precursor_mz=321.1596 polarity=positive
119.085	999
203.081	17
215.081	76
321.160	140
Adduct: [M+H]+
Candidate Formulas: C20H20N2O2 (-0.5 ppm), C17H24ClF3 (+1.4 ppm), C9H22F2N4O6 (+4.9 ppm); 19 CHNOPSFCl formulas within 5 ppm
Formula: C20H20N2O2
Smiles: COc1cccc(-c2ccc(=O)n(Cc3cc(C)ccc3C)n2)c1
Instrument: Orbitrap ID-X
Collision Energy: 20% (normalized)
